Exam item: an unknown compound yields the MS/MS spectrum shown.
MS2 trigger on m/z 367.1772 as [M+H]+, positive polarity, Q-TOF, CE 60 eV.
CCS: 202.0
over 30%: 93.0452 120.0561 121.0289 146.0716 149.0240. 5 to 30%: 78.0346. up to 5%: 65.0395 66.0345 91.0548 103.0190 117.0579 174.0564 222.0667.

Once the [M+H]+ adduct is accounted for, M = 367.1772 - 1.0073 = 366.1699 Da.
10 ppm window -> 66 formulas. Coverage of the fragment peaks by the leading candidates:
C13H22N10OS +0.1 ppm, 100%
C17H23FN4O4 -1.1 ppm, 100%
C20H22N4O3 +2.0 ppm, 100%
Tied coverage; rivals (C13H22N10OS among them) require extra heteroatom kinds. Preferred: C20H22N4O3, +2.0 ppm, RDBE 12.
Given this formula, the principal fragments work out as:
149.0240 C8H5O3+, loss of C12H18N4
146.0716 C8H8N3+, loss of C12H15NO3
121.0289 C7H5O2+, loss of C13H18N4O
120.0561 C6H6N3+, loss of C14H17NO3
Each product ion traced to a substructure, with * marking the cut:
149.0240 *OC(=O)c1cccc(C(*)=O)c1
146.0716 *C(C)c1nnc2ccccn12
121.0289 *OC(=O)c1cccc(*)c1
120.0561 *c1nnc2ccccn12
All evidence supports C20H22N4O3 with the connectivity CC(NC(=O)c1cccc(C(=O)OC(C)(C)C)c1)c1nnc2ccccn12.
